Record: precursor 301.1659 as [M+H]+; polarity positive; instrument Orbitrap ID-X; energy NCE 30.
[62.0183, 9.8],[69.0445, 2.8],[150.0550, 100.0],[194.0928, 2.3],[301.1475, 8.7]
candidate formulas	C16H20N4O2 (0.0 ppm), C9H20N10S (-2.3 ppm), C10H26Cl2N6 (-3.3 ppm), C11H20F4N4O (+4.3 ppm), C15H24O6 (+4.4 ppm); 13 CHNOPSFCl formulas within 5 ppm
formula	C16H20N4O2
precursor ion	C16H21N4O2+
smiles	COc1nc(C)ccc1C(=O)N1CCC(n2ccnc2)CC1
